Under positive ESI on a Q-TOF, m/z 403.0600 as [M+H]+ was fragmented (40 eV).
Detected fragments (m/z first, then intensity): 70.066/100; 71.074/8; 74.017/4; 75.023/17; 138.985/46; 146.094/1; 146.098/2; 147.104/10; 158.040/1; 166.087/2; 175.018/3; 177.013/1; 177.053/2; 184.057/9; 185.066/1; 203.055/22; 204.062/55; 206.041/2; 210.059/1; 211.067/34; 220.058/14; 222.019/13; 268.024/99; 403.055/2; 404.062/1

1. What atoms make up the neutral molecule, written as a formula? C16H16F2N2O4S2
2. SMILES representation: O=S(=O)(Nc1cc(F)cc(F)c1)c1ccc(S(=O)(=O)N2CCCC2)cc1
